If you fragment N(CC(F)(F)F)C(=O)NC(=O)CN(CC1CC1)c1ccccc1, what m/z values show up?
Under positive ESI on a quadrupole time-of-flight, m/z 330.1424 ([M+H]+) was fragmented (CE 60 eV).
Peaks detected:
160.1129:320 145.0885:245 144.0812:368 132.0813:402 130.0657:530 119.0731:777 118.0653:999 117.0571:207 112.9972:206 106.0656:849 91.0546:750 77.0393:231
Collision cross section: 174.6
